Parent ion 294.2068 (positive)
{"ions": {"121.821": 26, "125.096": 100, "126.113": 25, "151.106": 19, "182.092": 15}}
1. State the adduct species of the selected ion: [M+H]+
2. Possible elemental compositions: C10H27N7OS (-0.9 ppm), C17H27NO3 (+1.5 ppm), C15H29F2NS (+2.2 ppm), C14H28FNO4 (-2.4 ppm), C12H28ClN5O (+4.4 ppm); 9 CHNOPSFCl formulas within 10 ppm
3. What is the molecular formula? C17H27NO3
4. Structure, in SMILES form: C1(C(=O)NCC(O)(C2CC2)C2CC2)CCOC2(CCC2)C1
5. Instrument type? Bruker timsTOF Pro 2
6. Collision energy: 20 eV
7. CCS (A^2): 255.5
